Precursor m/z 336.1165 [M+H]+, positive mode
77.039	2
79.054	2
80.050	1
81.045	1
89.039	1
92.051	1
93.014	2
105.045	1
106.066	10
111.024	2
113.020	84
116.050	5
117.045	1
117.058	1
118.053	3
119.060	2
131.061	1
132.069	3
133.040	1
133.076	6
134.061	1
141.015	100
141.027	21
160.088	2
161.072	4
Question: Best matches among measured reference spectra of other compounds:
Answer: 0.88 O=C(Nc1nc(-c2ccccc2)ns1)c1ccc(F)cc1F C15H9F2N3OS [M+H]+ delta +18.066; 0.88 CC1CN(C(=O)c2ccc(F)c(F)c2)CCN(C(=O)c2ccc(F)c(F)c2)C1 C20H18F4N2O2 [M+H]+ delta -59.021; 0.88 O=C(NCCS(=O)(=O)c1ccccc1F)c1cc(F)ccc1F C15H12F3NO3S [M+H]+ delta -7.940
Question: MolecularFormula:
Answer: C16H15F2N3O3
Question: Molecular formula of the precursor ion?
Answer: C16H16F2N3O3+
Question: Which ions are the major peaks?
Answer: 141.015 C7H3F2O+, 113.020 C6H3F2+, 106.066 C7H8N+
Question: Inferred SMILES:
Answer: C1CCCN(C(=O)c2cccc(F)c2F)C1c1[nH]ncc1C(=O)O
Question: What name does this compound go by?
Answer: 5-[1-(2,3-difluorobenzoyl)piperidin-2-yl]-1H-pyrazole-4-carboxylic acid
Question: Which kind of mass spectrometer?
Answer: Bruker timsTOF Pro 2
Question: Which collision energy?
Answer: 60 eV
